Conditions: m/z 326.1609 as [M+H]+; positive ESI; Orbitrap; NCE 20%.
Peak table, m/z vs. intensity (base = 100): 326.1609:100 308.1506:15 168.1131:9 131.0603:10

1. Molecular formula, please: C17H19N5O2
2. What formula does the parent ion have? C17H20N5O2+
3. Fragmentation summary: 308.1506 C17H18N5O+, 168.1131 C8H14N3O+, 131.0603 C8H7N2+
4. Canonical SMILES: O=C(Cc1ccc2cn[nH]c2c1)Nc1cc(C2CCOCC2)[nH]n1
